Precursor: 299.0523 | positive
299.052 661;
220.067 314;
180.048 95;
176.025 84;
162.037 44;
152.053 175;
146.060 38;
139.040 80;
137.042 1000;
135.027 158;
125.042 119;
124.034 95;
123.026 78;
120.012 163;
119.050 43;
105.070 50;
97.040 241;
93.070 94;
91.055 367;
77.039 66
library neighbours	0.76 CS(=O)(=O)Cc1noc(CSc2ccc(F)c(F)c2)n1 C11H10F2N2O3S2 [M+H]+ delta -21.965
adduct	[M+H]+
formula	C12H14N2O3S2
diagnostic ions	77.039 = phenyl
groups	sulfone, thioether, benzene ring
smiles	c1ccc(SCc2nc(CS(C)(=O)=O)no2)cc1C
name	3-(methanesulfonylmethyl)-5-{[(3-methylphenyl)sulfanyl]methyl}-1,2,4-oxadiazole
instrument	Bruker timsTOF Pro 2
collision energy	20/40/60 eV combined
ccs	160.7
